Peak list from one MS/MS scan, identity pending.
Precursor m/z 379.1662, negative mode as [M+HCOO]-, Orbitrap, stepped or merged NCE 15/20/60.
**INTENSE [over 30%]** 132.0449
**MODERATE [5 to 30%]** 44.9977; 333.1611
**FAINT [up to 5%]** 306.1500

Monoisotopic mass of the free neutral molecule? 334.1681. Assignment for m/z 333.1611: C21H21N2O2-. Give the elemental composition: C21H22N2O2. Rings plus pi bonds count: 12. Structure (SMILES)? N#CCc1ccc(OCc2cccc(NC(=O)C3CCCC3)c2)cc1.
